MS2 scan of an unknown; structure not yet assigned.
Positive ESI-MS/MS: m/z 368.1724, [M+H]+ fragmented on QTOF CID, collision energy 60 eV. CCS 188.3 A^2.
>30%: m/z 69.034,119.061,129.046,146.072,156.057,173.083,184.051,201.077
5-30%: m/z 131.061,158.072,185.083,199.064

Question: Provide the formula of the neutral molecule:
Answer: C19H21N5O3
Question: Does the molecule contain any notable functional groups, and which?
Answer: amide, benzene ring, pyrazole, pyrimidine
Question: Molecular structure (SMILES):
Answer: O=C(Nc1ccccc1-n1ncc2c(=O)[nH]cnc21)C1CCOC1C(C)C
